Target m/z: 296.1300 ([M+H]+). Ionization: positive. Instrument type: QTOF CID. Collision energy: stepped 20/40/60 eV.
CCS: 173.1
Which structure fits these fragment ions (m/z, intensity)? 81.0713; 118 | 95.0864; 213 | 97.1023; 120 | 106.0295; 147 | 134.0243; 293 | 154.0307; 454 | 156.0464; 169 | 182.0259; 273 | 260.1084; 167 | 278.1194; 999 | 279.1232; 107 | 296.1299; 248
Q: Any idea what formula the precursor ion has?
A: C15H19FNO4+
Q: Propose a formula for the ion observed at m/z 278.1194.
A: C15H17FNO3+
Q: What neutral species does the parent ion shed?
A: H2O (water) to 278.1194
Q: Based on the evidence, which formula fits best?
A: C15H18FNO4
Q: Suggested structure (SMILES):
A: O=C(O)c1cc(NC(=O)C(O)C2CCCCC2)ccc1F
